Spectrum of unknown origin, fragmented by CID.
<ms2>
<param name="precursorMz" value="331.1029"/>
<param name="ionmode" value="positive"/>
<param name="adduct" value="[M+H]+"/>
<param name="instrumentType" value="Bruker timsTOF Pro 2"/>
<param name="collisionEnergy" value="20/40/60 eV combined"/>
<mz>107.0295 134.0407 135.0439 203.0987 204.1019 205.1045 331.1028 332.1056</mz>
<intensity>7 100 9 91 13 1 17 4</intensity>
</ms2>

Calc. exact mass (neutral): 330.0951. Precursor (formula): C16H16FN4OS+. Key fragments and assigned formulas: 203.0987 C12H12FN2+, 134.0407 C8H5FN+, 107.0295 C7H4F+. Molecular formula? C16H15FN4OS. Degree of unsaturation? 11. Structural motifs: amide, tertiary amine, nitrile, benzene ring, pyrrolidine, thiazole, aryl fluoride. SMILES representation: C(=O)(Nc1nccs1)C1CCCN1Cc1ccc(F)cc1C#N. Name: 1-[(2-cyano-4-fluorophenyl)methyl]-N-(1,3-thiazol-2-yl)pyrrolidine-2-carboxamide.
